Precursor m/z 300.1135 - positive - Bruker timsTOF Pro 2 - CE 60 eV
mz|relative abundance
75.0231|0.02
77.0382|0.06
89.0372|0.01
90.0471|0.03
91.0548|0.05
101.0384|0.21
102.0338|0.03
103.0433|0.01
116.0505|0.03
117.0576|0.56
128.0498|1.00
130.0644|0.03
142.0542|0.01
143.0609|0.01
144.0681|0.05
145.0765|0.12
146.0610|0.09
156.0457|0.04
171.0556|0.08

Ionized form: [M+H]+. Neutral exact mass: 299.1059. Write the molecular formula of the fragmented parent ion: C19H14N3O+. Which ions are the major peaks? 171.0556 C10H7N2O+; 145.0765 C9H9N2+; 128.0498 C9H6N+. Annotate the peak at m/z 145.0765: C9H9N2+. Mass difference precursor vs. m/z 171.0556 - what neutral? C9H7N. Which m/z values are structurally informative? 77.0382 = phenyl. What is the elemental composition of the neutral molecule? C19H13N3O. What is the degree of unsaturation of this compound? 15. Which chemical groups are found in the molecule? amide, benzene ring, pyridine. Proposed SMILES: O=C(Nc1ccc2ncccc2c1)c1cccc2ncccc12.
